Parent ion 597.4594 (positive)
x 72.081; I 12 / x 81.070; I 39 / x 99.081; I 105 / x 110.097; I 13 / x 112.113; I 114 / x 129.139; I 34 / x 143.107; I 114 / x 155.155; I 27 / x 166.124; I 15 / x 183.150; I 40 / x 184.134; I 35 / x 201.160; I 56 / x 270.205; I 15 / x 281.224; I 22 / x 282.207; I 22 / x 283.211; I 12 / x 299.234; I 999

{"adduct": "[2M+H]+", "formula": "C16H30N2O3", "fragments": "299.234 C16H31N2O3+, 143.107 C8H15O2+, 112.113 C7H14N+", "smiles": "CC(OCC1CCCCO1)C(=O)N1CCCC(C(C)N)C1", "instrument": "Bruker timsTOF Pro 2", "collision_energy": "60 eV", "ccs": "248.8"}
